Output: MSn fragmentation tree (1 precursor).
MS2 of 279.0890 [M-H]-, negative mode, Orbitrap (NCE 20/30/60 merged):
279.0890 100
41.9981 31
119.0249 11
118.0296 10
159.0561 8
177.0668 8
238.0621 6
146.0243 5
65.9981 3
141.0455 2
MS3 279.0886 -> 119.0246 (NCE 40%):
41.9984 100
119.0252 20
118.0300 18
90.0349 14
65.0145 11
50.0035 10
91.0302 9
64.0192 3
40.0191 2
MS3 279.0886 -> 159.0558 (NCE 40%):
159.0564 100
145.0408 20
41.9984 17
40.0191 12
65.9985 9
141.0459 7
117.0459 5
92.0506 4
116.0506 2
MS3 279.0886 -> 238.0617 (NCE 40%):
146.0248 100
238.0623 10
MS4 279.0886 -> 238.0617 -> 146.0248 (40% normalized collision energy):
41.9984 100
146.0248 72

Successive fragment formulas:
C15H11N4O2- -(C9H8N2O)-> C6H3N2O-
C15H11N4O2- -(C6H4N2O)-> C9H7N2O-
C15H11N4O2- -(C2H3N)-> C13H8N3O2-
What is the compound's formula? C15H12N4O2. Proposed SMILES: Cc1noc(-c2ccccc2C(=O)Nc2ccncc2)n1.
